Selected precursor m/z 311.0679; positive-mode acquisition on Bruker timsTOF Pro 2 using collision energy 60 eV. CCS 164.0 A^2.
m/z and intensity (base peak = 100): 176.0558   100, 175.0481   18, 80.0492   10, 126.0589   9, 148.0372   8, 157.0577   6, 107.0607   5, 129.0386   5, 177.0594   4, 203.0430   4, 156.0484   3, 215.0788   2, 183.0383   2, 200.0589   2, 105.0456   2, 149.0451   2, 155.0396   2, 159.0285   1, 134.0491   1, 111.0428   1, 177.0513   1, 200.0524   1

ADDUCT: [M+H]+
CANDIDATE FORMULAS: C15H15ClO5 (-0.6 ppm), C12H17F2O3PS (+0.7 ppm), C11H13F3N2O3S (+2.3 ppm), C9H10N8O3S (+3.1 ppm), C13H14ClF3O3 (+7.3 ppm); 75 CHNOPSFCl formulas within 10 ppm
FORMULA: C11H13F3N2O3S
PRECURSOR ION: C11H14F3N2O3S+
FRAGMENTS: 203.0430 C8H6F3N2O+; 175.0481 C7H6F3N2+; 157.0577 C7H7F2N2+
SMILES: CCC(=O)Nc1cc(C(F)(F)F)ccc1NS(C)(=O)=O
